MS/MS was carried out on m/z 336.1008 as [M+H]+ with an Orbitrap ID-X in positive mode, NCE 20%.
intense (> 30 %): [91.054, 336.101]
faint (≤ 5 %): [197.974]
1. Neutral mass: 335.0938
2. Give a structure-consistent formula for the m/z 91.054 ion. C7H7+
3. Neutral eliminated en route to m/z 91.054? C11H8ClN5
4. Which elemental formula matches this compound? C18H14ClN5
5. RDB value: 14
6. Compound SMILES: c12ncnc(NCc3ccccc3)c1cnn2-c1ccc(Cl)cc1
